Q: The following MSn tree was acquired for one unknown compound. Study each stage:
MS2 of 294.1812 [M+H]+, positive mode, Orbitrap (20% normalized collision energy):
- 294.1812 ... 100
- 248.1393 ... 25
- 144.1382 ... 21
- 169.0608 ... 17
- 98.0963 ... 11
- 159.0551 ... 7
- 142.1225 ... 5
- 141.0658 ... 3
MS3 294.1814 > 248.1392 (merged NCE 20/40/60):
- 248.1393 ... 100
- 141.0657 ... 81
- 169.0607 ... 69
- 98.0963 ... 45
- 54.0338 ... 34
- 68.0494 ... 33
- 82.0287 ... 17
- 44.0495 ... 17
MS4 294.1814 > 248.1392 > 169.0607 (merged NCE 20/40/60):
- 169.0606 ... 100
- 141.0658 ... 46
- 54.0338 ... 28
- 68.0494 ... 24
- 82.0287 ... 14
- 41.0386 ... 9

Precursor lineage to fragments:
C15H24N3O3+ -(C2H6O)-> C13H18N3O2+
1. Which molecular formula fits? C15H23N3O3
2. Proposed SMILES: CCOCC1CCCN(C(=O)c2nc(C)c(C)[nH]c2=O)C1
